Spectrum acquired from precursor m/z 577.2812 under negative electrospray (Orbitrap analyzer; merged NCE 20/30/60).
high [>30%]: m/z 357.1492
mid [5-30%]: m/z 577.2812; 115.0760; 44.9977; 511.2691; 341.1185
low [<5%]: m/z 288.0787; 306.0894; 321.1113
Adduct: [M+HCOO]-. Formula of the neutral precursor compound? C30H41FO7. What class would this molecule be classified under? Pregnane steroids. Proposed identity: Triamcinolone hexacetonide. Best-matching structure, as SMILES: CC(C)(C)CC(=O)OCC(=O)C12OC(C)(C)OC1CC1C3CCC4=CC(=O)C=CC4(C)C3(F)C(O)CC12C.
